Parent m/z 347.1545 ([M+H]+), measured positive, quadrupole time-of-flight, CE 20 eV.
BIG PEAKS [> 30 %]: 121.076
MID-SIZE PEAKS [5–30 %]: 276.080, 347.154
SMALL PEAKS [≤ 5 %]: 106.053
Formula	C17H22N4O2S
Smiles	O=S(=O)(c1cccc(NCc2nccn2C2CC2)c1)N1CCCC1
Name	N-[(1-cyclopropyl-1H-imidazol-2-yl)methyl]-3-(pyrrolidine-1-sulfonyl)aniline
